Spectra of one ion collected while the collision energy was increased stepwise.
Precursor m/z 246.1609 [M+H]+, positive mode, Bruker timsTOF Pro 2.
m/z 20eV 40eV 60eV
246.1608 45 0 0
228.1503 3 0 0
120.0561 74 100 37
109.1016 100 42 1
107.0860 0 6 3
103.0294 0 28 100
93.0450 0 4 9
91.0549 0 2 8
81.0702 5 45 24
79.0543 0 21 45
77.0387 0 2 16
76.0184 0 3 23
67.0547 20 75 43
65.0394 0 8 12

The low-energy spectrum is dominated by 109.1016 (C8H13+), the high-energy spectrum by 103.0294 (C6H3N2+).
1. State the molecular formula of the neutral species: C14H19N3O
2. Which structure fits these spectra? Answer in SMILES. c1nc(NC2CCCCC2CCO)ccc1C#N
3. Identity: rac-6-{[(1R,2R)-2-(2-hydroxyethyl)cyclohexyl]amino}pyridine-3-carbonitrile
